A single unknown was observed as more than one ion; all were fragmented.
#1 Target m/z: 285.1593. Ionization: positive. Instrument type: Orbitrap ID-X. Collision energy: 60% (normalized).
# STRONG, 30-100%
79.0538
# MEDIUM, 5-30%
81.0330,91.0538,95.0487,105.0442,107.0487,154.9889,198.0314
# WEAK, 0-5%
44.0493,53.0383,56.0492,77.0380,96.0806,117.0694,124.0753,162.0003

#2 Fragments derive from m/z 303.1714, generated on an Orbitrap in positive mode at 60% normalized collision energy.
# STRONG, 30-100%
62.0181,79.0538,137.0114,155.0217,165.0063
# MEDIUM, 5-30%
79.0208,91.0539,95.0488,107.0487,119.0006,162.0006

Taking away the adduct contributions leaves 302.1626 from 285.1593 as [M+H-H2O]+; 302.1641 from 303.1714 as [M+H]+.
{"formula": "C17H22N2O3", "fragments": "from the [M+H-H2O]+ precursor, 107.0487 C7H7O+, 95.0487 C6H7O+, 91.0538 C7H7+, 81.0330 C5H5O+, 79.0538 C6H7+", "smiles": "O=C(NCCCc1ccccc1)NCCC(O)c1ccoc1"}
